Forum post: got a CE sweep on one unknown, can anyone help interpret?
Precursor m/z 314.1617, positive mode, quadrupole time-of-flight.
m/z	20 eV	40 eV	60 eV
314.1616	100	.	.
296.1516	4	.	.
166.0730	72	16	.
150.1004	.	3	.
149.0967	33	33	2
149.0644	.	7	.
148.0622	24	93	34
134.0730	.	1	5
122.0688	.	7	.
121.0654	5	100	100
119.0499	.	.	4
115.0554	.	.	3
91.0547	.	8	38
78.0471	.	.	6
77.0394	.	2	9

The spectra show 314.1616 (C16H20N5O2+) as the strongest signal at low energy, with 121.0654 (C8H9O+) taking its place at high energy.
- Which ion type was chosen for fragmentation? [M+H]+
- Key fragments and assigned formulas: 166.0730 C6H8N5O+; 149.0967 C10H13O+; 148.0622 C6H6N5+; 121.0654 C8H9O+; 91.0547 C7H7+
- Determine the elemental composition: C16H19N5O2
- Compound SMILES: n1c(NC(CC)c2ccc(OC)cc2)ccc2nnc(CO)n12
- Which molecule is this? (6-{[1-(4-methoxyphenyl)propyl]amino}-[1,2,4]triazolo[4,3-b]pyridazin-3-yl)methanol
